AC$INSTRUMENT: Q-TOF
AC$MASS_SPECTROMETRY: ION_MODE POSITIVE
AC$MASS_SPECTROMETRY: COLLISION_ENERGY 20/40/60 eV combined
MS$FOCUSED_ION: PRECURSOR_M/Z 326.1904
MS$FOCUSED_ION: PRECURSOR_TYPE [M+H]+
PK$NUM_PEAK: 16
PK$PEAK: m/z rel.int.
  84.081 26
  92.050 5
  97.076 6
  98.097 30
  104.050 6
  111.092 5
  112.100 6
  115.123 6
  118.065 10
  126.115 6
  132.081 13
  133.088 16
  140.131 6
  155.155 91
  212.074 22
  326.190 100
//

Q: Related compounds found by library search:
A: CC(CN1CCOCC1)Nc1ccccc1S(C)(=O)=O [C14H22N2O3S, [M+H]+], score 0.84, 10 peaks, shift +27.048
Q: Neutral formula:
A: C16H27N3O2S
Q: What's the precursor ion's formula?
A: C16H28N3O2S+
Q: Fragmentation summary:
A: 155.155 C9H19N2+; 98.097 C6H12N+; 84.081 C5H10N+
Q: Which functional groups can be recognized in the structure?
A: sulfone; tertiary amine; aniline nitrogen; benzene ring; piperazine
Q: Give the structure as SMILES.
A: CCN1CCN(C(C)CNc2ccccc2S(C)(=O)=O)CC1
